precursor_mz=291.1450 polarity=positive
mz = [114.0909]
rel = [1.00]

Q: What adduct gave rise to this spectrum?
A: [M+H]+
Q: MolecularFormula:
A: C14H18N4O3
Q: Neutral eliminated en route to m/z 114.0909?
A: C8H7N3O2
Q: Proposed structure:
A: O=C(CN1CCCC1CO)Nc1ccc2[nH]c(=O)[nH]c2c1
Q: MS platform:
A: Orbitrap ID-X
Q: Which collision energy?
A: NCE 30%
